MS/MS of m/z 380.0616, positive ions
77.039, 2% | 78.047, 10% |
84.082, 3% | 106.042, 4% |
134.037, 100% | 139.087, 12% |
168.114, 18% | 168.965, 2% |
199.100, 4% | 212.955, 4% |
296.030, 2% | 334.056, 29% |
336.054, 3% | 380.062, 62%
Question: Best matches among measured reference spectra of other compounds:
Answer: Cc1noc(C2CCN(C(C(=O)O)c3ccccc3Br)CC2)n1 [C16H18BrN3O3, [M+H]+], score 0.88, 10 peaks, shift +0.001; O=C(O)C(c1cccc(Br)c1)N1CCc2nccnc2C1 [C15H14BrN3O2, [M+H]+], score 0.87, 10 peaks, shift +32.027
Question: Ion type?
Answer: [M+H]+
Question: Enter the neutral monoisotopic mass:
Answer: 379.0532
Question: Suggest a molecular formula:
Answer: C16H18BrN3O3
Question: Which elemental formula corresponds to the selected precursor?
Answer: C16H19BrN3O3+
Question: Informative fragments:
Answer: 84.082 = tetrahydropyridinium (piperidine type), 77.039 = phenyl
Question: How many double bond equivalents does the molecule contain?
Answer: 9
Question: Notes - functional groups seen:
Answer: carboxylic acid; tertiary amine; benzene ring; piperidine; aryl bromide
Question: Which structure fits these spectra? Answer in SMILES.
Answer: Cc1noc(C2CCCN(C(C(=O)O)c3ccccc3Br)C2)n1
Question: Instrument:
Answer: Bruker timsTOF Pro 2
Question: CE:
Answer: 20/40/60 eV combined
Question: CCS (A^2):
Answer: 179.3
